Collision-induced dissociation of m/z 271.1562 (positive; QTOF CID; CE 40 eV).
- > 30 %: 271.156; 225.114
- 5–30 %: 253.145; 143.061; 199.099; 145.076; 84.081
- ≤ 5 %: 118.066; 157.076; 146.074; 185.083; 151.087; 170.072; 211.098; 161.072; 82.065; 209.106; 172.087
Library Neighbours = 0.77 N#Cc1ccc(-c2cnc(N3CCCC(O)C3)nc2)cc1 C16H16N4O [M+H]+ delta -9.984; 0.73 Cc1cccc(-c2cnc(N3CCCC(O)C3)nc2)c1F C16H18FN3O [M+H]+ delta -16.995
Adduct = [M+H]+
Formula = C15H18N4O
Diagnostic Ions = 84.081 = tetrahydropyridinium (piperidine type)
Smiles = OC1CCCN(c2cc(Nc3ccccc3)ncn2)C1
